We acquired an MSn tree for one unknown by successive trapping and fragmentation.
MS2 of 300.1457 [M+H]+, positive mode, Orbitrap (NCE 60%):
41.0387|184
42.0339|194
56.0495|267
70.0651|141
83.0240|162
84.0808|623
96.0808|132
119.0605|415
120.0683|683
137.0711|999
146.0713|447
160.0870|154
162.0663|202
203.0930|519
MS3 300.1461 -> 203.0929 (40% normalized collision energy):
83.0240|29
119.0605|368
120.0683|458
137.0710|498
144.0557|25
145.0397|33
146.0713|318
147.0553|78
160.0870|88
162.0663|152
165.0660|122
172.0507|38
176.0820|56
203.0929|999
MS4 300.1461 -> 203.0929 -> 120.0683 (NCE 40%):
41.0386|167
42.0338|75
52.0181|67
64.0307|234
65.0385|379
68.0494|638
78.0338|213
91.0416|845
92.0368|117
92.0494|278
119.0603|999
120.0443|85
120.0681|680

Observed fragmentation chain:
C15H18N5O2+ -(C5H7NO)-> C10H11N4O+ -(C3H3N2O)-> C7H8N2+
formula	C15H17N5O2
smiles	Cc1noc(-c2ccc(N3CCN(C4CC4)C(=O)C3)nc2)n1
